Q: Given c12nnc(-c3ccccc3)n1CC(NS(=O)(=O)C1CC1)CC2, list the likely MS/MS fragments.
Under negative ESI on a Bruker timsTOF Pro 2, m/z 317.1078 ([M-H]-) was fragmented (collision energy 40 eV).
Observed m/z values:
# S >30%
120.0120 [C3H6NO2S-] 158.0725 [C9H8N3-]
# M 5-30%
79.9810 [H2NO2S-] 105.0014 [C3H5O2S-] 213.1158 [C12H13N4-]
# W <5%
115.0419 317.1115
Ion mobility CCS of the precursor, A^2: 182.8
